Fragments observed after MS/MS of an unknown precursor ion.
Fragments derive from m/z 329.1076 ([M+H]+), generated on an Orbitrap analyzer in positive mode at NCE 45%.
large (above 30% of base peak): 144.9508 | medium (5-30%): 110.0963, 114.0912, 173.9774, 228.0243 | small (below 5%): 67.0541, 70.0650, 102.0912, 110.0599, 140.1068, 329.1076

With [M+H]+ as the ion type, we get M = 329.1076 - 1.0073 = 328.1003.
Taking C15H21ClN2O2S from the 36 candidates at 5 ppm (-2.8 ppm error, RDBE 6).
Subformula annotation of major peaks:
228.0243 C10H11ClNOS+, loss of C5H11NO
173.9774 C6H5ClNOS+, loss of C9H17NO
144.9508 C5H2ClOS+, loss of C10H20N2O
114.0912 C6H12NO+, loss of C9H10ClNOS
110.0963 C7H12N+, loss of C8H10ClNO2S
70.0650 C4H8N+, loss of C11H14ClNO2S; pyrrolinium (proline/pyrrolidine immonium)
Product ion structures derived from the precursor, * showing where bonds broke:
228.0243 *C1CCN(C(=O)c2ccc(Cl)s2)CC1
144.9508 *C(=O)c1ccc(Cl)s1
114.0912 *C(*)N1CCC(OC)C1
70.0650 *C1CCN(*)C1
The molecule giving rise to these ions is COC1CCN(C2CCN(C(=O)c3ccc(Cl)s3)CC2)C1 (C15H21ClN2O2S).
